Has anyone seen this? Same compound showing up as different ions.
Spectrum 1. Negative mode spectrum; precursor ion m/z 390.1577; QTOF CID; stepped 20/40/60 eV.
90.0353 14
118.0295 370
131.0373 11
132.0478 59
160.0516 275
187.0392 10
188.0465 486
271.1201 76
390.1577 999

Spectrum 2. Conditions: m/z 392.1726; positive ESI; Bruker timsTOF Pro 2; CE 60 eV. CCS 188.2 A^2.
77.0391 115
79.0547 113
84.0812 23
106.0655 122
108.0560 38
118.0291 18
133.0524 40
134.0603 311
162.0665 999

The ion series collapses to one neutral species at 391.1650 from 390.1577 as [M-H]-; 391.1653 from 392.1726 as [M+H]+.
{"formula": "C21H21N5O3", "fragments": "from the [M-H]- precursor, 271.1201 C14H15N4O2-, 188.0465 C9H6N3O2-, 160.0516 C8H6N3O-, 118.0295 C7H4NO-", "smiles": "Cc1[nH]c2ccnn2c(=O)c1CC(=O)N1CCC(Oc2cccc(C#N)c2)CC1"}
